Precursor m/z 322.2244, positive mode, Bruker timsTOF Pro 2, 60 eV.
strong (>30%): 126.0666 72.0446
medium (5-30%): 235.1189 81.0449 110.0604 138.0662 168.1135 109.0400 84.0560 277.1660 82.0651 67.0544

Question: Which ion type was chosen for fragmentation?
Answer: [M+H]+
Question: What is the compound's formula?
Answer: C16H27N5O2
Question: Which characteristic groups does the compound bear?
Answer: aniline nitrogen, urea, piperidine
Question: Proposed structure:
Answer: O=c1cc(N(C)C(C)C)cnn1C1CCCN(C(=O)N(C)C)C1
Question: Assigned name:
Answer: N,N-dimethyl-3-{4-[methyl(propan-2-yl)amino]-6-oxo-1,6-dihydropyridazin-1-yl}piperidine-1-carboxamide
